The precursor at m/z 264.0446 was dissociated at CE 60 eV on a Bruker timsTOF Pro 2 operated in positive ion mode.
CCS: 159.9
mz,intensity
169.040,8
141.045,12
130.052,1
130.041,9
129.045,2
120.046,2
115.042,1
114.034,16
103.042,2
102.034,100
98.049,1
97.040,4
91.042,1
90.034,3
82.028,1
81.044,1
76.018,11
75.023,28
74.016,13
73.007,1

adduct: [M+H]+
formula: C11H9N3O3S
smiles: Cc1cc(NS(=O)(=O)c2cccc(C#N)c2)no1
